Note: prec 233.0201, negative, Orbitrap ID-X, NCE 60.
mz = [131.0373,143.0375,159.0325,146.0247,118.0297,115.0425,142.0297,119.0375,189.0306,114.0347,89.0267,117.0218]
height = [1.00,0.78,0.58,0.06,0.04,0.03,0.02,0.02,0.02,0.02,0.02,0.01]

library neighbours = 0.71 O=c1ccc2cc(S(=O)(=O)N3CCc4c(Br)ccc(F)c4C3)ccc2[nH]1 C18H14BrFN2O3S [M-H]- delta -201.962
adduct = [M-H]-
neutral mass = 234.0277
formula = C10H6N2O5
smiles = O=C(O)c1c[nH]c2c([N+](=O)[O-])cccc2c1=O
